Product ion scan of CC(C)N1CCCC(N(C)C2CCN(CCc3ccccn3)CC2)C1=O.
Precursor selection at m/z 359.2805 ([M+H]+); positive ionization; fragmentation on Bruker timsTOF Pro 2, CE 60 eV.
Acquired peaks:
78.034=0.109  81.058=0.045  93.057=0.057  94.065=0.080  96.081=0.312  106.065=1.000  112.112=0.043  117.058=0.275  118.065=0.149  130.065=0.055  131.073=0.120  133.076=0.058  146.097=0.275  152.107=0.044  189.139=0.080
CCS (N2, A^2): 182.9
